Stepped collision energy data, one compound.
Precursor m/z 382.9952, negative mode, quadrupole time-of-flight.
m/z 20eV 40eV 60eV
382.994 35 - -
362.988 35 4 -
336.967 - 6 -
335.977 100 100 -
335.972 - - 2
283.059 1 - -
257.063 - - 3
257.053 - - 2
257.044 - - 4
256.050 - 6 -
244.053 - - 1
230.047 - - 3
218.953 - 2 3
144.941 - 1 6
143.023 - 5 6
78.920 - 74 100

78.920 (Br-) becomes the base peak at high energy, while 335.977 (C16H7BrN3O-) holds that role at low energy.
What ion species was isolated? [M-H]-
Which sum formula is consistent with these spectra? C17H10BrFN4O
Best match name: 3-(4-bromo-1H-pyrazol-1-yl)-N-(4-cyano-2-fluorophenyl)benzamide
Identify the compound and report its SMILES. N#Cc1ccc(NC(=O)c2cccc(-n3cc(Br)cn3)c2)c(F)c1
